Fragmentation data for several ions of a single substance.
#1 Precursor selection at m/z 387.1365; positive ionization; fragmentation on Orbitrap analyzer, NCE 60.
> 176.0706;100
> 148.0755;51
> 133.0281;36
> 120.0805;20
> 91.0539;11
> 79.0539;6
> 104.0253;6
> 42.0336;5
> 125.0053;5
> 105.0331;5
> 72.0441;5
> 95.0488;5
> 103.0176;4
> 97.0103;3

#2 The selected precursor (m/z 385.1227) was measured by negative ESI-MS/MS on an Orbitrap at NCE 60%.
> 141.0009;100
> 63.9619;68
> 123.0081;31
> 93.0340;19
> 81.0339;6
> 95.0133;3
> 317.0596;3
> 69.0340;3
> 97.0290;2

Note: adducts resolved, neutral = 386.1292 from 387.1365 as [M+H]+, 386.1300 from 385.1227 as [M-H]-.
FORMULA	C20H22N2O4S
FRAGMENTS	from the [M+H]+ precursor, 176.0706 C10H10NO2+; 148.0755 C9H10NO+; 133.0281 C8H5O2+; 120.0805 C8H10N+; 91.0539 C7H7+
SMILES	CN(C)C(=O)c1cccc(C(=O)NC2CC(S(=O)(=O)c3ccccc3)C2)c1
